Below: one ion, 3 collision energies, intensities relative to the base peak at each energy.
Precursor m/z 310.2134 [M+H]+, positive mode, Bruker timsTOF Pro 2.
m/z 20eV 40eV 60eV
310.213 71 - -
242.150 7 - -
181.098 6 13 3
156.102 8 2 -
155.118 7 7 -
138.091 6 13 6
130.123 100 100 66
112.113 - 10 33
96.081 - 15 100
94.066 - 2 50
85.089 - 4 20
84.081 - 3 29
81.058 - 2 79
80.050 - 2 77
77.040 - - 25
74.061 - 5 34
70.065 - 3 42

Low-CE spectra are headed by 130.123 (C7H16NO+); high-CE spectra are headed by 96.081 (C6H10N+).
FRAGMENTS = 181.098 C9H13N2O2+; 138.091 C8H12NO+; 130.123 C7H16NO+; 112.113 C7H14N+; 96.081 C6H10N+; 94.066 C6H8N+; 85.089 C5H11N+; 84.081 C5H10N+
FORMULA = C16H27N3O3
SMILES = CCC1(C)CN(C(=O)NCC(C)c2c(C)noc2C)CCO1
NAME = N-[2-(3,5-dimethyl-1,2-oxazol-4-yl)propyl]-2-ethyl-2-methylmorpholine-4-carboxamide
